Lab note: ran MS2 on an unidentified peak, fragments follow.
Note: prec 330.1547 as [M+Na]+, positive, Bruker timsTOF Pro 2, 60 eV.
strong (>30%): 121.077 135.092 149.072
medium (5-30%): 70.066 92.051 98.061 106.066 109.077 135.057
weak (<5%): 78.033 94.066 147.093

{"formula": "C14H21N5O3", "smiles": "CNC(=O)NC(=O)C(C)N(C)CC(=O)Nc1cccc(C)n1"}
